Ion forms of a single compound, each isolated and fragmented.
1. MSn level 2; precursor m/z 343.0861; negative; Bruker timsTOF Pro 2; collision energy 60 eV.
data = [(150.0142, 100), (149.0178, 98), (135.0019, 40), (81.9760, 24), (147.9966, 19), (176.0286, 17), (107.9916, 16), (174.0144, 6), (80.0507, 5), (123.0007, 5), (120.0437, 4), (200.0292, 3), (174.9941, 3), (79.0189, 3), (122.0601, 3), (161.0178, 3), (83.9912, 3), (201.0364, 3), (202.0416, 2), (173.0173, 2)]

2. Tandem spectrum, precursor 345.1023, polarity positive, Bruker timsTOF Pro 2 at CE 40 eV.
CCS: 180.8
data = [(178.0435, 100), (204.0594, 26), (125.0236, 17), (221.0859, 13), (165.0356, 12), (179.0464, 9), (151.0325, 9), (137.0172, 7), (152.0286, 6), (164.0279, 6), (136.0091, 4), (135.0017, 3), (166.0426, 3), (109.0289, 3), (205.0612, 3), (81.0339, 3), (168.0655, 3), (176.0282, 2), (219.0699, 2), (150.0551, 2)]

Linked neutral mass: 344.0934 from 343.0861 as [M-H]-; 344.0950 from 345.1023 as [M+H]+
Formula	C16H16N4O3S
Fragments	from the [M-H]- precursor, 176.0286 C8H6N3S-, 150.0142 C6H4N3S-, 149.0178 C7H5N2S-, 147.9966 C6H2N3S-, 135.0019 C6H3N2S-
Smiles	O=C(O)c1occc1CN1CCN(c2ncnc3ccsc23)CC1
Name	3-[(4-{thieno[3,2-d]pyrimidin-4-yl}piperazin-1-yl)methyl]furan-2-carboxylic acid
